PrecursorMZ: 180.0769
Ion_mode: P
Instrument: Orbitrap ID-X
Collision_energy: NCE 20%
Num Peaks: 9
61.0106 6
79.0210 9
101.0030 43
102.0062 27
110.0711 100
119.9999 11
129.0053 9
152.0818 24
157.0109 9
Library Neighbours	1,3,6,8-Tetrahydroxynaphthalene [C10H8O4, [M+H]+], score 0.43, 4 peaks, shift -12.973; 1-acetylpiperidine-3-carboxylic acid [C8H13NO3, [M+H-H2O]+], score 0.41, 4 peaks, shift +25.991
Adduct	[M+H-H2O]+
Formula	C8H11N3O3
Fragments	152.0818 C7H10N3O+, 110.0711 C5H8N3+
Neutral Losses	CO (carbon monoxide) to 152.0818
Diagnostic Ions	110.0711 = histidine immonium
Class	Carboxylic acids and derivatives / Amino acids, peptides, and analogues
Np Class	Amino acids and Peptides > Small peptides > Dipeptides
Name	N-Acetyl-L-histidine
Smiles	CC(=O)NC(Cc1cnc[nH]1)C(=O)O
Reported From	Caenorhabditis elegans
